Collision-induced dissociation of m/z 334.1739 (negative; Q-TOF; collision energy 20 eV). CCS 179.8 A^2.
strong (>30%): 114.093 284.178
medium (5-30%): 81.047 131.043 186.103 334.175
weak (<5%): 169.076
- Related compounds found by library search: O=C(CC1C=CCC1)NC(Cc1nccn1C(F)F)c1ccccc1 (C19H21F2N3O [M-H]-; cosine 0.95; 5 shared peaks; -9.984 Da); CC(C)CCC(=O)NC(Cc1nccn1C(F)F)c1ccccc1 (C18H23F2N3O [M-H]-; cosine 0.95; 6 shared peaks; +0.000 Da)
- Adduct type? [M-H]-
- Give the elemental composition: C18H23F2N3O
- Main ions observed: 284.178 C17H22N3O-; 186.103 C11H12N3-; 131.043 C5H5F2N2-; 114.093 C6H12NO-
- Structural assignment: C(C)(C)(C)CC(=O)NC(Cc1nccn1C(F)F)c1ccccc1
